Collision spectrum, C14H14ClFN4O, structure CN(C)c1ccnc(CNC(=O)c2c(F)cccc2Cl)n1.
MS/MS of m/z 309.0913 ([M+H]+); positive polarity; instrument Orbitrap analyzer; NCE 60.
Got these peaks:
Big peaks (> 30 %):
156.985
Mid-size peaks (5–30 %):
44.049 70.065 82.065 93.044 136.087
Small peaks (≤ 5 %):
53.038 66.034 68.049 80.049 95.060 96.068
